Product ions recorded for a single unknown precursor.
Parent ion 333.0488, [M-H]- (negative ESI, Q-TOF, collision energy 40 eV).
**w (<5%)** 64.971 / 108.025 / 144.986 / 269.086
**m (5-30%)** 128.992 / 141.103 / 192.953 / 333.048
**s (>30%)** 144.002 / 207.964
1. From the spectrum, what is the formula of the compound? C13H16ClFN2O3S
2. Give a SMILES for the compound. CN1CCC(CNS(=O)(=O)c2cc(F)cc(Cl)c2)CC1=O
